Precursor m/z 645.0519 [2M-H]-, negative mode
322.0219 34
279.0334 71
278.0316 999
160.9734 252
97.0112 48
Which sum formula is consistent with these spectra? C14H13NO4S2. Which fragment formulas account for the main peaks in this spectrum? 322.0219 C14H12NO4S2-; 278.0316 C13H12NO2S2-; 160.9734 C5H5O2S2-; 97.0112 C5H5S-. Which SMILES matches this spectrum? Cc1ccc(S(=O)(=O)N2CC(C(=O)O)c3ccccc32)s1. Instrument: Bruker timsTOF Pro 2. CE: 40 eV. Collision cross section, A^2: 223.8.
